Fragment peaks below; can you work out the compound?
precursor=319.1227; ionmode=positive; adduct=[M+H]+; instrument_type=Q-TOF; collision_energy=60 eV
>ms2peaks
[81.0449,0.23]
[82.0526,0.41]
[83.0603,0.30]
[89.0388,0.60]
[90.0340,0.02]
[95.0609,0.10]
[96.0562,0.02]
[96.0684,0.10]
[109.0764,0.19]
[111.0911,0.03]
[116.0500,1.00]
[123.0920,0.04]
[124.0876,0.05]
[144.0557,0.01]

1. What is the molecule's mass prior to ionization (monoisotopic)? 318.1150
2. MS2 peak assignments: 116.0500 C8H6N+; 109.0764 C6H9N2+; 96.0684 C5H8N2+; 95.0609 C5H7N2+; 89.0388 C7H5+; 83.0603 C4H7N2+; 82.0526 C4H6N2+; 81.0449 C4H5N2+
3. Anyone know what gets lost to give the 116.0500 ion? C7H13N3O2S
4. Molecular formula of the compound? C15H18N4O2S
5. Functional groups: nitrile; sulfonamide; benzene ring; imidazole
6. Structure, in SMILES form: Cc1ccc(C#N)cc1S(=O)(=O)NCCCn1ccnc1C
